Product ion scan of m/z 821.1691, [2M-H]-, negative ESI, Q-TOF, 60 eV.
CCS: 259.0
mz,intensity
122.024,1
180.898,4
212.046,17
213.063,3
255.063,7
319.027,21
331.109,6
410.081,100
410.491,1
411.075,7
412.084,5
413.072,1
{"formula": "C20H17N3O5S", "name": "4-{3-[2-(benzyloxy)phenyl]-1,2,4-oxadiazol-5-yl}-5-methylfuran-2-sulfonamide", "smiles": "Cc1oc(S(N)(=O)=O)cc1-c1nc(-c2ccccc2OCc2ccccc2)no1"}
